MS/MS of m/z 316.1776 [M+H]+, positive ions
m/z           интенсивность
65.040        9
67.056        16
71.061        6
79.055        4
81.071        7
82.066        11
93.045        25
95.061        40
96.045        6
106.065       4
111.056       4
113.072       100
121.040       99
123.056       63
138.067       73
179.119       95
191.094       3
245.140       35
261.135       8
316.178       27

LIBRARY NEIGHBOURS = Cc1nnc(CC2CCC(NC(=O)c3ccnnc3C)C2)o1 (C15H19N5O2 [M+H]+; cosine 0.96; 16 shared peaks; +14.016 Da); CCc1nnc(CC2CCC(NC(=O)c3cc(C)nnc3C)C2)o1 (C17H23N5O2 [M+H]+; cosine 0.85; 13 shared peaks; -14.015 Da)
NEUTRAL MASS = 315.1695
FORMULA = C16H21N5O2
RDBE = 9
SMILES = CCc1nnc(CC2CCC(NC(=O)c3ccnnc3C)C2)o1
INSTRUMENT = Bruker timsTOF Pro 2
COLLISION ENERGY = 40 eV
CCS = 176.3
